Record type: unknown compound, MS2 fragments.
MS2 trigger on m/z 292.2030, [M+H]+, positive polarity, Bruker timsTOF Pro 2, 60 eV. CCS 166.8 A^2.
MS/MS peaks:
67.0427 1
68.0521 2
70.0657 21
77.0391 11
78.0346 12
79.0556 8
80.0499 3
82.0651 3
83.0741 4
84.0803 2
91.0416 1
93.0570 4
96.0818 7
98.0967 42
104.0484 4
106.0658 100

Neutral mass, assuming [M+H]+: 292.2030 - 1.0073 = 291.1957 Da.
Neutral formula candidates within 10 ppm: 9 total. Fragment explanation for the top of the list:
C13H26FN3O3 -0.3 ppm, 89%
C16H25N3O2 +3.6 ppm, 99%
C9H22FN9O +8.9 ppm, 93%
With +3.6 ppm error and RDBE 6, C16H25N3O2 fits the fragments better than the alternatives.
Fragment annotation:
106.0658 C7H8N+, loss of C9H18N2O2
98.0967 C6H12N+, loss of C10H14N2O2
96.0818 C6H10N+, loss of C10H16N2O2
79.0556 C6H7+, loss of C10H19N3O2
78.0346 C5H4N+, loss of C11H22N2O2
77.0391 C6H5+, loss of C10H21N3O2
70.0657 C4H8N+, loss of C12H18N2O2
Spectrum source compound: CN1CCC(N(CCO)C(=O)CCc2ccncc2)CC1, C16H25N3O2.
